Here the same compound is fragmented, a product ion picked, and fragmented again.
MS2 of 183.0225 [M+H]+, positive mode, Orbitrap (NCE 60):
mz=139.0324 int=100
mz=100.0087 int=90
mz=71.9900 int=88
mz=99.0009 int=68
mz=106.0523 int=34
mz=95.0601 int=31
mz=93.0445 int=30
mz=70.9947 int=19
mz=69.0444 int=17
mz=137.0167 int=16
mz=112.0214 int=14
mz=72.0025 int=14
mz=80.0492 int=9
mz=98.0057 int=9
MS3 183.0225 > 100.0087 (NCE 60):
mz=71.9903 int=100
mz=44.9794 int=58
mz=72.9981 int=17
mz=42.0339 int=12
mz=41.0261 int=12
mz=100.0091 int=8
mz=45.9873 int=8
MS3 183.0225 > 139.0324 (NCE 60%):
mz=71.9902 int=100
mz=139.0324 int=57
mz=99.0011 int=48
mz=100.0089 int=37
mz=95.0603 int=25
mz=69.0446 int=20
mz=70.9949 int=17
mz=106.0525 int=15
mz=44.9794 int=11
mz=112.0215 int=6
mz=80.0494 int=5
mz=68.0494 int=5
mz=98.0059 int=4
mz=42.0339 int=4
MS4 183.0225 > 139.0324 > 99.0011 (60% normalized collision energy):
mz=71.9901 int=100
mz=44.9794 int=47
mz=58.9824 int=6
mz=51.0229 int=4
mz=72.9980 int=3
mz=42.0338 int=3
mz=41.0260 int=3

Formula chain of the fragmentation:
C7H7N2O2S+ -(CO2)-> C6H7N2S+ -(C3H4)-> C3H3N2S+
What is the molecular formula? C7H6N2O2S. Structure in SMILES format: n12ccnc1sc(C(=O)O)c2C.
